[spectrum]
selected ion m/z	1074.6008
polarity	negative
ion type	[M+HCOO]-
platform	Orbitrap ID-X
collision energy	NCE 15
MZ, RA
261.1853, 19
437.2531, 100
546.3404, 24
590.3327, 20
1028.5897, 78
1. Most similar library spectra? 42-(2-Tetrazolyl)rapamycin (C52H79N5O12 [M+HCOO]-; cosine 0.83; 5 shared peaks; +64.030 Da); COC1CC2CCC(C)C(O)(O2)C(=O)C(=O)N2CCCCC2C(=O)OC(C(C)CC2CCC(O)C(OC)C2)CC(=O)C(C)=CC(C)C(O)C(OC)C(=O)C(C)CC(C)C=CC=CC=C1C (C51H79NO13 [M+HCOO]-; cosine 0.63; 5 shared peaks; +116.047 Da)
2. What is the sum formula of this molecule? C56H87NO16
3. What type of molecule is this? Phenylpropanoids and polyketides / Macrolide lactams
4. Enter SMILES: COC1CC2CCC(C)C(O)(O2)C(=O)C(=O)N2CCCCC2C(=O)OC(C(C)CC2CCC(OC(=O)C(C)(CO)CO)C(OC)C2)CC(=O)C(C)C=C(C)C(O)C(OC)C(=O)C(C)CC(C)C=CC=CC=C1C
5. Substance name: Temsirolimus
